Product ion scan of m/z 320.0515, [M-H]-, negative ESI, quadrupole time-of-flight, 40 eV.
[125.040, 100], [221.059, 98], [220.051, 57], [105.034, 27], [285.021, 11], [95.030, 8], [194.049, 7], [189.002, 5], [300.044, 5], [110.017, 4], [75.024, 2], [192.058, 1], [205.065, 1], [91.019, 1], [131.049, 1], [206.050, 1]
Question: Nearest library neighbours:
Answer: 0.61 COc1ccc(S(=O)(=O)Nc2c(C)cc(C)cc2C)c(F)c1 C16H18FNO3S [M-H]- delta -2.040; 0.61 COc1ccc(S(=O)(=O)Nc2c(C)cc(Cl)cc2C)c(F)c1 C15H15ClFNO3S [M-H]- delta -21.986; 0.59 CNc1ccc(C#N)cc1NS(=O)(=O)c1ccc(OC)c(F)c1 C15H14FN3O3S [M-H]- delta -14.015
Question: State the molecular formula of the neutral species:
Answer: C14H12FN3O3S
Question: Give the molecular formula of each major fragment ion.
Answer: 300.044 C14H10N3O3S-; 285.021 C13H7N3O3S-; 125.040 C7H6FO-; 105.034 C7H5O-; 95.030 C6H4F-
Question: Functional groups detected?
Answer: methoxy; aniline nitrogen; sulfonamide; benzene ring; imidazole; aryl fluoride
Question: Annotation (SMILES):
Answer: c12cccc(NS(=O)(=O)c3ccc(OC)cc3F)c1nc[nH]2
